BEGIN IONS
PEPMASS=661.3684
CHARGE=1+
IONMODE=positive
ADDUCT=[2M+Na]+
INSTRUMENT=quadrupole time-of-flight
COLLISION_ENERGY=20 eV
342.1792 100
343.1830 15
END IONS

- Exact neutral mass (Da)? 319.1896
- Candidate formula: C17H25N3O3
